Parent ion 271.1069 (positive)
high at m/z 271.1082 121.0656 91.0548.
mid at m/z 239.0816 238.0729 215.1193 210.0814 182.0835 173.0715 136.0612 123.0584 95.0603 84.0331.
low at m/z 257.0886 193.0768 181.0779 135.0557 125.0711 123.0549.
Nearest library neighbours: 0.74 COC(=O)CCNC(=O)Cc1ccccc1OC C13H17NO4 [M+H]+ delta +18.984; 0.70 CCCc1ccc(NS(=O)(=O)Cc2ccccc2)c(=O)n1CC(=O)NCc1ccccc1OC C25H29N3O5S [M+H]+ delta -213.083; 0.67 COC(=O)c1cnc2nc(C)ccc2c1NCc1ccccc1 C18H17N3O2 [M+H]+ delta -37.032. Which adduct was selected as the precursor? [M+H-CH3OH]+. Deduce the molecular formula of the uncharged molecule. C16H18N2O4. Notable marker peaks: 91.0548 = benzyl/tropylium. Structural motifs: ester, amide, methoxy, benzene ring. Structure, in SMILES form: COC(=O)c1[nH]c(C)cc1NC(=O)Cc1ccccc1OC. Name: methyl 3-[2-(2-methoxyphenyl)acetamido]-5-methyl-1H-pyrrole-2-carboxylate. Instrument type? Bruker timsTOF Pro 2. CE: 20/40/60 eV combined. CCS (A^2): 161.8.
